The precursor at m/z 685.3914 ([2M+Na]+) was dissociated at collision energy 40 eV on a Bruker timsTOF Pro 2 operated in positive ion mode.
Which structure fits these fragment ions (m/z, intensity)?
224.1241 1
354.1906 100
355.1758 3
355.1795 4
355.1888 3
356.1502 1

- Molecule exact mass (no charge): 331.2008
- Determine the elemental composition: C17H25N5O2
- Which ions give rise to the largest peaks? 354.1906 C17H25N5NaO2+
